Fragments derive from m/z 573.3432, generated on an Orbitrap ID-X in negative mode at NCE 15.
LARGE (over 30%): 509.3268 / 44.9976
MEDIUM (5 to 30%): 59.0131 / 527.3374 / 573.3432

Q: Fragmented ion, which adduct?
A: [M+HCOO]-
Q: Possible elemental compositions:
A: C32H48O6 (-0.2 ppm), C31H43F3N4 (+1.9 ppm), C33H44N4O2 (-2.7 ppm); 65 CHNOPSFCl formulas within 5 ppm
Q: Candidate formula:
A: C32H48O6
Q: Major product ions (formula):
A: 509.3268 C32H45O5-; 59.0131 C2H3O2-; 44.9976 CHO2-
Q: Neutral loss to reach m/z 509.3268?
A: CH4O3
Q: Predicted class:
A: Lipids and lipid-like molecules > Prenol lipids
Q: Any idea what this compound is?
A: Alisol C monoacetate
Q: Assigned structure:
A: CC(=O)OC(CC(C)C1=C2CC(O)C3C4(C)CCC(=O)C(C)(C)C4CCC3(C)C2(C)CC1=O)C1OC1(C)C
Q: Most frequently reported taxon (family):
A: Alismataceae
